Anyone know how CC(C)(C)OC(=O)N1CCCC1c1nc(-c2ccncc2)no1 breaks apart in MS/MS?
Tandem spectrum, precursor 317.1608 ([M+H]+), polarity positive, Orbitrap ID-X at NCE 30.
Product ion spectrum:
m/z (Th)	Abundance
70.0650	0.03
105.0446	0.04
113.0708	0.02
148.0503	0.12
217.1085	0.24
261.0985	1.00
317.1611	0.06
